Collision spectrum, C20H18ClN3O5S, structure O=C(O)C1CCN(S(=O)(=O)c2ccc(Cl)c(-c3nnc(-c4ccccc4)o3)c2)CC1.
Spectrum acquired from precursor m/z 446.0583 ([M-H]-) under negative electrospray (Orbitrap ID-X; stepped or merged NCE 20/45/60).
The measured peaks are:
[64.9697, 36] HO2S-
[214.9678, 22] C7H4ClN2O2S-
[273.0426, 81]
[283.0301, 34]
[318.9941, 61] C14H8ClN2O3S-
[334.0051, 39] C14H9ClN3O3S-
[402.0682, 53] C19H17ClN3O3S-
[446.0575, 100] C20H17ClN3O5S-
